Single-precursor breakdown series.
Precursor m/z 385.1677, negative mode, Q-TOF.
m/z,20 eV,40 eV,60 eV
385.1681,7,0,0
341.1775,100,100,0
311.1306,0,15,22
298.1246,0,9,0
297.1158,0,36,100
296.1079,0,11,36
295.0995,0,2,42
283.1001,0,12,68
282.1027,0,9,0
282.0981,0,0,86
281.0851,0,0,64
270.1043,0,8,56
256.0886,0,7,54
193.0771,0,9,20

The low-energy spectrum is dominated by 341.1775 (C22H21N4-), the high-energy spectrum by 297.1158 (C19H13N4-).
ADDUCT: [M-H]-
FORMULA: C23H22N4O2
SMILES: CCN1CC(=Cc2cc(C#N)n(C)c2C)c2nc3ccccc3c(C(=O)O)c2C1
